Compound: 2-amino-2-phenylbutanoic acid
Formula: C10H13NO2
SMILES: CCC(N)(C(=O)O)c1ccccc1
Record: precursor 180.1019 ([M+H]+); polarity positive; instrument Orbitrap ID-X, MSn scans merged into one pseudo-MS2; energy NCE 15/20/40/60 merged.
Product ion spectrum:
43.0178:30 51.0229:20 53.0385:4 57.0333:28 63.0228:2 65.0384:16 77.0385:33 79.0540:100 89.0385:2 91.0540:39 93.0698:3 95.0490:23 107.0489:71 115.0541:13 117.0697:24 119.0854:5 135.0803:35 145.0647:5 163.0754:14
